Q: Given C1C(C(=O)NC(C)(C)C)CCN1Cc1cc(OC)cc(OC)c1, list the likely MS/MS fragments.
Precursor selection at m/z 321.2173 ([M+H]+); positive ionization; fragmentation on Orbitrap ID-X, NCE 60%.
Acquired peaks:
tall (over 30%): 151.0752. medium (5 to 30%): 91.0539 / 95.0488 / 121.0646. short (up to 5%): 68.0492 / 70.0648 / 108.0568 / 165.0911.
